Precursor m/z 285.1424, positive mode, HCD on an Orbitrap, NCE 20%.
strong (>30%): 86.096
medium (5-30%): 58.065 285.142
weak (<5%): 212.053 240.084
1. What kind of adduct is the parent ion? [M+H]+
2. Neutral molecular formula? C17H20N2S
3. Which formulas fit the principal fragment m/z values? 86.096 C5H12N+; 58.065 C3H8N+
4. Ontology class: Benzothiazines / Phenothiazines
5. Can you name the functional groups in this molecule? tertiary amine, aniline nitrogen, benzene ring
6. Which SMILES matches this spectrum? CN(C)CCCN1c2ccccc2Sc2ccccc21
7. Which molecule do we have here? promazine
